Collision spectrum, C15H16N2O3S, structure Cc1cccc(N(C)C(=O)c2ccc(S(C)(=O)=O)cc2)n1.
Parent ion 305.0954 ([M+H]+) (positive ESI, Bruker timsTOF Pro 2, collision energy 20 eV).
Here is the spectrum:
305.0958 : 100; 196.0433 : 74; 183.0115 : 35; 198.0393 : 4
